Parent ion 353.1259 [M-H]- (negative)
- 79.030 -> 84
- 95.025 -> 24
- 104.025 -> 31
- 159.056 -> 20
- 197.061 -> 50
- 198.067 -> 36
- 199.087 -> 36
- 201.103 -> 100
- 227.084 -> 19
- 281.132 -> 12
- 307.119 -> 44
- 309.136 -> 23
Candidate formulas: C18H18N4O4 (+1.0 ppm), C14H26O8S (-4.7 ppm), C12H20F2N4O6 (-5.4 ppm), C15H28ClO5P (-8.8 ppm), C16H28Cl2O4 (-9.3 ppm); 80 CHNOPSFCl formulas within 10 ppm. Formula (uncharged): C18H18N4O4. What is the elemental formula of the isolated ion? C18H17N4O4-. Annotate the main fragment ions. 309.136 C17H17N4O2-; 307.119 C17H15N4O2-; 201.103 C12H13N2O-; 199.087 C12H11N2O-; 198.067 C11H8N3O-; 197.061 C13H9O2-; 104.025 C5H2N3-; 79.030 C4H3N2-. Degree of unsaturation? 12. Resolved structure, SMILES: O=C(Nc1cccc(C(=O)N2CCCCC2C(=O)O)c1)c1cnccn1. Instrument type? Bruker timsTOF Pro 2. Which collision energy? 40 eV. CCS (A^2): 192.8.
